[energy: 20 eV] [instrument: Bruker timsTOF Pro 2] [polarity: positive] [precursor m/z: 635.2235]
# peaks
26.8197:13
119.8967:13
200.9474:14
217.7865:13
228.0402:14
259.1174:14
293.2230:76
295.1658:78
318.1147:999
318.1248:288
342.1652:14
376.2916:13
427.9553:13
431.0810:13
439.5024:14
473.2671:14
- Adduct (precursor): [2M+H]+
- Suggest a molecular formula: C17H19NO3S
- Can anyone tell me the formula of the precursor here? C34H39N2O6S2+
- Product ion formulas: 318.1147 C17H20NO3S+
